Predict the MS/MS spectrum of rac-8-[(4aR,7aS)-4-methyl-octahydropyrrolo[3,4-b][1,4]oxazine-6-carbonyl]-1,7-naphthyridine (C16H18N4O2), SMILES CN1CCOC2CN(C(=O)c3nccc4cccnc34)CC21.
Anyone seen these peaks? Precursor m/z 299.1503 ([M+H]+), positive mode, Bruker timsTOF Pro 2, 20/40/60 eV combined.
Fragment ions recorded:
mz,intensity,formula
102.0342,19,
112.0757,4,C6H10NO+
114.0914,3,C6H12NO+
126.0914,3,C7H12NO+
129.0451,100,C8H5N2+
131.0608,23,C8H7N2+
141.1029,2,C7H13N2O+
157.0401,11,C9H5N2O+
224.0827,3,C13H10N3O+
299.1508,74,C16H19N4O2+
Ion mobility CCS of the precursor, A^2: 166.5
